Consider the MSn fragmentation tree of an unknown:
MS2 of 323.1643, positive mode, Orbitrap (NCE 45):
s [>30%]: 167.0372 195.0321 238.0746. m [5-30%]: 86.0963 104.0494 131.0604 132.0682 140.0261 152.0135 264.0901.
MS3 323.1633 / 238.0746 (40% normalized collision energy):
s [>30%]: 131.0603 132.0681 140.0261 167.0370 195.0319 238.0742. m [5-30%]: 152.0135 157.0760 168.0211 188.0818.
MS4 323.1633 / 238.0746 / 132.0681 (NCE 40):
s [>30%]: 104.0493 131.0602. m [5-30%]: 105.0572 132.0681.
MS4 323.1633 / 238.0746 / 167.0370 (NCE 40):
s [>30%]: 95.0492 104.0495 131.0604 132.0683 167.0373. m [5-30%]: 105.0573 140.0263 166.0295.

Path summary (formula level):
C16H24ClN4O+, minus C5H11N gives C11H13ClN3O+, minus C3H5ClNO gives C8H8N2+
C16H24ClN4O+, minus C5H11N gives C11H13ClN3O+, minus C3H5NO gives C8H8ClN2+
Adduct: [M+H]+
Formula: C16H23ClN4O
Smiles: CC(C)N1CCN(C(=O)c2cc(NC3CC3)ncc2Cl)CC1
